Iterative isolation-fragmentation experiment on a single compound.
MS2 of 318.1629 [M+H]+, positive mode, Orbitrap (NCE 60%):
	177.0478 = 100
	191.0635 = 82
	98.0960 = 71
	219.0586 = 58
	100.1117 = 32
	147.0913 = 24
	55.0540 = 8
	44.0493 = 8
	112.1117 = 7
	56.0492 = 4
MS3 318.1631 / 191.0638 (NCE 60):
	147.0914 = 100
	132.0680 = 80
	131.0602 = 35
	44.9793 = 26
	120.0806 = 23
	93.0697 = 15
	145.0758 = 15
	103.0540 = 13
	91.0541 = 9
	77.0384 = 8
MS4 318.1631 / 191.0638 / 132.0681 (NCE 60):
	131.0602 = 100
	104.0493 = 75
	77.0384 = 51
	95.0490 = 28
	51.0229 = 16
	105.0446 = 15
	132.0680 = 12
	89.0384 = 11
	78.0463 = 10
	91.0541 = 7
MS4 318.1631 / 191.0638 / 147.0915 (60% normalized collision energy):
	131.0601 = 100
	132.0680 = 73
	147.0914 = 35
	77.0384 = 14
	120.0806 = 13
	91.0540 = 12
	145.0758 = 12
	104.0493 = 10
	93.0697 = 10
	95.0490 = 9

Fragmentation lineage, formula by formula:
C17H24N3OS+, minus C7H13NO gives C10H11N2S+, minus C2H3S gives C8H8N2+
C17H24N3OS+, minus C7H13NO gives C10H11N2S+, minus CS gives C9H11N2+
Formula	C17H23N3OS
Smiles	Cc1cc2nc(SCC(=O)N3CCCCCC3)[nH]c2cc1C
Name	2-(1-azepanyl)-2-oxoethyl 5,6-dimethyl-1H-benzimidazol-2-yl sulfide
